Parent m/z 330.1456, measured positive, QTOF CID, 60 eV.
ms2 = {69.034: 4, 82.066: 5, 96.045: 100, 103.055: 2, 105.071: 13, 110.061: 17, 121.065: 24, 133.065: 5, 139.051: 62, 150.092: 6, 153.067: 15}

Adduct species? [M+H]+. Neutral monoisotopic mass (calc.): 329.1376. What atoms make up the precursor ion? C17H20N3O4+. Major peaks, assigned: 139.051 C6H7N2O2+, 121.065 C8H9O+, 96.045 C5H6NO+. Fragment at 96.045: C5H6NO+. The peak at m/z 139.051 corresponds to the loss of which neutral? C11H13NO2. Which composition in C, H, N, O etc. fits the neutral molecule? C17H19N3O4. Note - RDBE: 10. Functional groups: amide, phenol, benzene ring, pyrimidine. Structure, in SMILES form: Cc1[nH]c(=O)[nH]c(=O)c1CCC(=O)N1CCc2ccc(O)cc2C1.
